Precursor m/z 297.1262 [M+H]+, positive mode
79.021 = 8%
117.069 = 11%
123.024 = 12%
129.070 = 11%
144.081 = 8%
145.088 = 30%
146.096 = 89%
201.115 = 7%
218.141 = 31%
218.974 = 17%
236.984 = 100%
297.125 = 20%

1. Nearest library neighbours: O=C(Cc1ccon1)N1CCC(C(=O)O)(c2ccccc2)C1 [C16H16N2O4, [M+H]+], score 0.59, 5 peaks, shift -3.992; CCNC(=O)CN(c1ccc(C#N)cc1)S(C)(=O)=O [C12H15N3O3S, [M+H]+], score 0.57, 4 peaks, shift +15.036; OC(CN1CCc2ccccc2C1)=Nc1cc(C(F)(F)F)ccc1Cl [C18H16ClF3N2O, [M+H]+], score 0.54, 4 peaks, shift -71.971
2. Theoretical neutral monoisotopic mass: 296.1195
3. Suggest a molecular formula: C14H20N2O3S
4. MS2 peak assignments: 218.141 C13H18N2O+, 146.096 C10H12N+, 145.088 C10H11N+, 129.070 C10H9+, 117.069 C9H9+
5. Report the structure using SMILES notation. CC(C(=O)N1CC(N)C(c2ccccc2)C1)S(C)(=O)=O
6. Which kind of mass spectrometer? Orbitrap ID-X
7. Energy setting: NCE 30%
